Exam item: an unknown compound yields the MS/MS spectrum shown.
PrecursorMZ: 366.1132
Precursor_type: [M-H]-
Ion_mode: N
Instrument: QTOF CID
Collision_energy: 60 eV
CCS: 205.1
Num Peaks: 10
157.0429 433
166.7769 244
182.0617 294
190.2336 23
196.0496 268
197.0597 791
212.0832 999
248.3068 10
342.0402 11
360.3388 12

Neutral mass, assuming [M-H]-: 366.1132 + 1.0073 = 367.1205 Da.
Accurate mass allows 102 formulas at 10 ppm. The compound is C19H18ClN5O (+1.3 ppm, 13 rings plus double bonds).
Working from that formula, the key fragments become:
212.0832 C12H10N3O-, loss of C7H7ClN2
196.0496 C11H6N3O-, loss of C8H11ClN2
Which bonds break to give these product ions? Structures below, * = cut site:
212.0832 *C(=O)Nc1cc(-c2ccnn2C)ccc1C
Our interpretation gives 5-chloro-2-cyclopropyl-N-[2-methyl-5-(1-methyl-1H-pyrazol-5-yl)phenyl]pyrimidine-4-carboxamide (C19H18ClN5O): Cc1ccc(-c2ccnn2C)cc1NC(=O)c1nc(C2CC2)ncc1Cl
